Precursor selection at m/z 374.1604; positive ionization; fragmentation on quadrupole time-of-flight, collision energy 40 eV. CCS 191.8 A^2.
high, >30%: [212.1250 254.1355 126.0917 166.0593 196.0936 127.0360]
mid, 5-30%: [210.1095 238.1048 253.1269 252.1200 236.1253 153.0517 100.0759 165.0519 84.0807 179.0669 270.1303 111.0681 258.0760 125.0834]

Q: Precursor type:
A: [M+H]+
Q: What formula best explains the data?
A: C18H25F2NO3S
Q: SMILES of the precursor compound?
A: CC(C)CS(=O)(=O)CC(=O)N1CCC(Cc2ccc(F)c(F)c2)CC1
